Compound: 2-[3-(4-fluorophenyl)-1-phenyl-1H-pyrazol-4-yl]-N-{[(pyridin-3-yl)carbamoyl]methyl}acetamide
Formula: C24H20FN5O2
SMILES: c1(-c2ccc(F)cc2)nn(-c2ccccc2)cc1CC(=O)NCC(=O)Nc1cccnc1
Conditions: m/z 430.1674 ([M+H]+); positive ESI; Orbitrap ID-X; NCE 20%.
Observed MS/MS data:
high [over 30%]: m/z 95.0603 152.0818
mid [5 to 30%]: m/z 251.0983 279.0933 308.1200 430.1677
low [up to 5%]: m/z 336.1146
